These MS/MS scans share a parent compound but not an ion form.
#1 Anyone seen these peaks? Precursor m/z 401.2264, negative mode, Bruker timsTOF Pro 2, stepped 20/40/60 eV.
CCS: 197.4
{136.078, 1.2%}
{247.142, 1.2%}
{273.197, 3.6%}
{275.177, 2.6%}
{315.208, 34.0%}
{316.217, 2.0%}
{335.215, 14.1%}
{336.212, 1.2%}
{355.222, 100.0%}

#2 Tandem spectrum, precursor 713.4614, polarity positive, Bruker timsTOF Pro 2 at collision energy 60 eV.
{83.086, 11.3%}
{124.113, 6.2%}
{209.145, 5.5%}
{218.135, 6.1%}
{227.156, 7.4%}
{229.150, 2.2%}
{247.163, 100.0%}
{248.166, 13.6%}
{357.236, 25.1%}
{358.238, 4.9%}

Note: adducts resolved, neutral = 356.2282 from 401.2264 as [M+HCOO]-; 356.2271 from 713.4614 as [2M+H]+.
1. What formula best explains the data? C19H30F2N2O2
2. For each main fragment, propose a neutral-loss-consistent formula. from the [2M+H]+ precursor, 247.163 C12H21F2N2O+; 218.135 C11H18F2NO+; 209.145 C12H18FN2+; 124.113 C8H14N+; 83.086 C6H11+
3. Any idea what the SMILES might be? CC(C(=O)N1CCC(C2(NC(=O)CC(C)(F)F)CC2)CC1)C1CCC1
